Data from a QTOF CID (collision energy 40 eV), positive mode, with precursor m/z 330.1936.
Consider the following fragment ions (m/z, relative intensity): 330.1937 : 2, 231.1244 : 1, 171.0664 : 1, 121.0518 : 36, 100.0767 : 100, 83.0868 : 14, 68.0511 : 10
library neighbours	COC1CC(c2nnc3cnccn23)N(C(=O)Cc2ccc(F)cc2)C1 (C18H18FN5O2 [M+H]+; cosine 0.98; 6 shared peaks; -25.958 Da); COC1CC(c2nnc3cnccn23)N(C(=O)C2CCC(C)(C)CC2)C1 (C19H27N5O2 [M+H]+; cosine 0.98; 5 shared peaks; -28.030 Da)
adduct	[M+H]+
formula	C17H23N5O2
fragments	121.0518 C5H5N4+, 100.0767 C5H10NO+, 83.0868 C6H11+, 68.0511 C4H6N+
groups	amide; methoxy; pyrrolidine
smiles	C1C(OC)CN(C(=O)C2CCCCC2)C1c1nnc2cnccn12
